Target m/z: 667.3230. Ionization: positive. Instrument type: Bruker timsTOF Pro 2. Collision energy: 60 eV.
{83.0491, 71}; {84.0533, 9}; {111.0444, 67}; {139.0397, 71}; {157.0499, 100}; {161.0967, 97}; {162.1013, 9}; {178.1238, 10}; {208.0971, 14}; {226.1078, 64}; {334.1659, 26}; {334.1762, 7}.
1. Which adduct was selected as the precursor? [2M+H]+
2. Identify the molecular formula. C18H23NO5
3. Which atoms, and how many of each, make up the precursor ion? C36H47N2O10+
4. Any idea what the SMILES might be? COc1ccc(C2CCCN2C(=O)C2=CC(O)C(O)C(O)C2)cc1
